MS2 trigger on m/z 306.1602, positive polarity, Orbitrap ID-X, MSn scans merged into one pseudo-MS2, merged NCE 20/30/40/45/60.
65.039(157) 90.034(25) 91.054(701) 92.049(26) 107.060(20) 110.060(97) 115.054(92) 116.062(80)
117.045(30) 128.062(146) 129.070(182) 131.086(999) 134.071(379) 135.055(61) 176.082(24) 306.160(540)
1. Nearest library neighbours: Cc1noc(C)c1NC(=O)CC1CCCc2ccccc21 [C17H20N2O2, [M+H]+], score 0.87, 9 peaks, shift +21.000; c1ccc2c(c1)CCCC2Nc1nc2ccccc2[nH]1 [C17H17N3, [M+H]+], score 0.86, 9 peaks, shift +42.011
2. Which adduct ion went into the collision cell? [M+H]+
3. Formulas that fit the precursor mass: C19H19N3O (+0.4 ppm), C9H17F2N9O (+1.7 ppm), C7H22F2N7O2P (-3.7 ppm), C14H19F4N3 (+4.6 ppm); 10 CHNOPSFCl formulas within 5 ppm
4. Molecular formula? C19H19N3O
5. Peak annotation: 135.055 C7H7N2O+; 134.071 C7H8N3+; 131.086 C10H11+; 129.070 C10H9+; 128.062 C10H8+; 116.062 C9H8+; 115.054 C9H7+; 91.054 C7H7+
6. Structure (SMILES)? Cc1cccnc1-c1noc(CC2CCCc3ccccc32)n1
